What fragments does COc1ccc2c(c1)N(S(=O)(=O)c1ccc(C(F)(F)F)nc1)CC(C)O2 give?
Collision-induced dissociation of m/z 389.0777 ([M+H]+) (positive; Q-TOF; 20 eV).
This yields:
mass	I(rel) [%]	Annotation
178.087	100
211.999	64	C6H5F3NO2S+
389.078	36	C16H16F3N2O4S+
325.117	8
176.071	4
150.092	3
